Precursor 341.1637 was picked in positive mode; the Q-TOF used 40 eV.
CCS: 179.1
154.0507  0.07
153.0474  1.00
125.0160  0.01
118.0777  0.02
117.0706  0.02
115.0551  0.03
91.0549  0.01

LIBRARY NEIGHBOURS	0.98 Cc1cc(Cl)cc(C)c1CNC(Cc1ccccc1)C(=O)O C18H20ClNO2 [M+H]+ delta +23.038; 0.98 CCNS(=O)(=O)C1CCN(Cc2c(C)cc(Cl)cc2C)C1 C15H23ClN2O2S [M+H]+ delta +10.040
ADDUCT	[M+H]+
CANDIDATE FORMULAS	C13H26F2N4S2 (-0.8 ppm), C16H17FN8 (+1.2 ppm), C17H25ClN2O3 (+3.1 ppm), C18H20N4O3 (+8.5 ppm); 48 CHNOPSFCl formulas within 10 ppm
FORMULA	C17H25ClN2O3
SMILES	Cc1cc(Cl)cc(C)c1CN1CCOC(CN(C)CC(=O)O)C1
